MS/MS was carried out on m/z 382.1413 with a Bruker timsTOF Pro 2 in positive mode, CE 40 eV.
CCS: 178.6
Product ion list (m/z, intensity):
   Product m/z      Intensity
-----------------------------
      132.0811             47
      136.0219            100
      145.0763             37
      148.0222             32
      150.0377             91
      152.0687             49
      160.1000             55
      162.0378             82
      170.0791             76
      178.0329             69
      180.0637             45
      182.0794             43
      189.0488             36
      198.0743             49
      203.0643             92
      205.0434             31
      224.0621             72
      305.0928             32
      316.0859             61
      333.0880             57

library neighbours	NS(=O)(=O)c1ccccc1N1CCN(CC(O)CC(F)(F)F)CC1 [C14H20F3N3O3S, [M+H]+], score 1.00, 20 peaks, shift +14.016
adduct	[M+H]+
neutral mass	381.1334
formula	C15H22F3N3O3S
precursor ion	C15H23F3N3O3S+
smiles	CNS(=O)(=O)c1ccccc1N1CCN(CC(O)CC(F)(F)F)CC1
